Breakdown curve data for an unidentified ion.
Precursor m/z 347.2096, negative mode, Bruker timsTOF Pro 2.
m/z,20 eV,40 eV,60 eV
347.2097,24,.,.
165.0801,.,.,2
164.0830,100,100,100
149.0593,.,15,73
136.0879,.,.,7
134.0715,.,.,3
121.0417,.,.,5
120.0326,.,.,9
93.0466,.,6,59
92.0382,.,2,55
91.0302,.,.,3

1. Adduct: [M-H]-
2. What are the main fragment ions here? 164.0830 C8H10N3O-, 149.0593 C9H9O2-, 93.0466 C5H5N2-, 92.0382 C5H4N2-
3. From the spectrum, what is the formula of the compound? C18H28N4O3
4. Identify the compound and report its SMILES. CC(C)C1OCCCC1CNC(=O)Nc1ccnc(C(=O)N(C)C)c1
5. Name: N,N-dimethyl-4-[({[2-(propan-2-yl)oxan-3-yl]methyl}carbamoyl)amino]pyridine-2-carboxamide
